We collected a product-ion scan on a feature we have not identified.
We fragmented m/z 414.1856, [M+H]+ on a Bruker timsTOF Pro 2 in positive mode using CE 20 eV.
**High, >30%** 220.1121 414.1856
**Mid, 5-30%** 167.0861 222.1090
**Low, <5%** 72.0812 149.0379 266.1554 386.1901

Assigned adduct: [M+H]+. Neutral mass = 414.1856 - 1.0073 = 413.1783 Da.
112 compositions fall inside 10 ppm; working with C22H27N3O3S (+2.4 ppm; RDBE 11).
My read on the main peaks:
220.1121 C16H14N+, loss of C6H14N2O3S
167.0861 C13H11+, loss of C9H17N3O3S
149.0379 C4H9N2O2S+, loss of C18H19NO
72.0812 C4H10N+, loss of C18H18N2O3S
The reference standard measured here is 2-{[1,1'-biphenyl]-4-yl}-1-[4-(pyrrolidine-1-sulfonyl)piperazin-1-yl]ethan-1-one, C22H27N3O3S, O=C(Cc1ccc(-c2ccccc2)cc1)N1CCN(S(=O)(=O)N2CCCC2)CC1.
